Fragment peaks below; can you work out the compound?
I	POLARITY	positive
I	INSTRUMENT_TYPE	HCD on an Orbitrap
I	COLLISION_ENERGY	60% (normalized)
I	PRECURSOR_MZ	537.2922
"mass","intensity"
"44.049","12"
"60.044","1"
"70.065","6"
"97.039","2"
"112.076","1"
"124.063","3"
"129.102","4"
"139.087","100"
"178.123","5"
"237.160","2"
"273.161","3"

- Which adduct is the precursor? [M+H]+
- Which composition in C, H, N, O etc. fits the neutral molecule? C26H40N4O8
- Connectivity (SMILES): Cc1cc(OCCCNCCC(N)=O)ccc1Cc1c(OC2OC(CO)C(O)C(O)C2O)n[nH]c1C(C)C
